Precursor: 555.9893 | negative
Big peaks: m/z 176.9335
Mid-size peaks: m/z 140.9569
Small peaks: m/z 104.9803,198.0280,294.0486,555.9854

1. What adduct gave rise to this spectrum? [M+Cl]-
2. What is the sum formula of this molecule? C20H16Cl2F3N3O4S
3. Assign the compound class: Azoles / Triazoles
4. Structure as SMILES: OCC1OC(Sc2ccc(Cl)c(Cl)c2)C(O)C(n2cc(-c3cc(F)c(F)c(F)c3)nn2)C1O
5. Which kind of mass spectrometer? Orbitrap ID-X, MSn scans merged into one pseudo-MS2
6. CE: NCE 20/30/40/60 merged
